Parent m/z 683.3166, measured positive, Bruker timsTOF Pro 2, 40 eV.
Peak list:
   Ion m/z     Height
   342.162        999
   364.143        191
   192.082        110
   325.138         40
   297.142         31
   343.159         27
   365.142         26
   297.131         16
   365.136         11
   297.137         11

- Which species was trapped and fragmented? [2M+H]+
- What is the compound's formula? C19H20FN3O2
- Determine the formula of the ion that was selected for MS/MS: C38H41F2N6O4+
- 2D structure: NC(=O)Cc1ccc(NC(=O)c2ccc(N3CCCC3)c(F)c2)cc1
- Library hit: N-[4-(carbamoylmethyl)phenyl]-3-fluoro-4-(pyrrolidin-1-yl)benzamide
